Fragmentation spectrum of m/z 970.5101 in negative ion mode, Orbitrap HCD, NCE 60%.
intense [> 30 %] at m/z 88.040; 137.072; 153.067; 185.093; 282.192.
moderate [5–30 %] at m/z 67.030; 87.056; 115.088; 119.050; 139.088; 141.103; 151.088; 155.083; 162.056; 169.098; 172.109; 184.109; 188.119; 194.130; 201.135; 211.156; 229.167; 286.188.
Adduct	[M+HCOO]-
Formula	C43H67N13O10
Fragments	185.093 C8H13N2O3-; 155.083 C7H11N2O2-; 141.103 C7H13N2O-; 137.072 C7H9N2O-; 88.040 C3H6NO2-
Class	Polypeptides
Smiles	CCC(C)C(NC(=O)C(Cc1ccc(O)cc1)NC(=O)C(NC(=O)C(CCCN=C(N)N)NC(=O)CNC)C(C)C)C(=O)NC(Cc1cnc[nH]1)C(=O)N1CCCC1C(=O)NC(C)C(=O)O
